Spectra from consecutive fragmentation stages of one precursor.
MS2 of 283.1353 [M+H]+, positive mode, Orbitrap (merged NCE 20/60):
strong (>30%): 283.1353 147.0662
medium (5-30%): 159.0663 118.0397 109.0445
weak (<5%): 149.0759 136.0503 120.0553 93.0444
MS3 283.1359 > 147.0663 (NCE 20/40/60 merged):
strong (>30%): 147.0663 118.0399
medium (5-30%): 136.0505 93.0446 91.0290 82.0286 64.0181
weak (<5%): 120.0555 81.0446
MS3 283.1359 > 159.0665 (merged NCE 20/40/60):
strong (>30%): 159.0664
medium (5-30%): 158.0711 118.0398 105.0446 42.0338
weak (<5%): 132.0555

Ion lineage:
C16H16FN4+ -(C9H9F)-> C7H7N4+
C16H16FN4+ -(C8H9F)-> C8H7N4+
Formula	C16H15FN4
Smiles	c1nc(N2CCC(c3ccccc3F)C2)c2cc[nH]c2n1
